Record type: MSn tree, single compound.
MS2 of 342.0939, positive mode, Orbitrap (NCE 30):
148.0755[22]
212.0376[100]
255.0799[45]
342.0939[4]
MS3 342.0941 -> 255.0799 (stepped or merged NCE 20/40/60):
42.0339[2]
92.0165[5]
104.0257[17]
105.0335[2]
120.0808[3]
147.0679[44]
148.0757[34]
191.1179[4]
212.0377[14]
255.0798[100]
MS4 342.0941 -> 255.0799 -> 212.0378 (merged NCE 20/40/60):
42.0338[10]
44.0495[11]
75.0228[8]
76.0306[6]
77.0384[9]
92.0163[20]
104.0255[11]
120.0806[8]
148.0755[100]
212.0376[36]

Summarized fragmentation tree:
C14H20N3O3S2+ -(C3H5NS)-> C11H15N2O3S+ -(C2H5N)-> C9H10NO3S+
{"adduct": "[M+H]+", "formula": "C14H19N3O3S2", "smiles": "CCSC1=NCCN1C(=O)c1ccc(S(=O)(=O)N(C)C)cc1"}
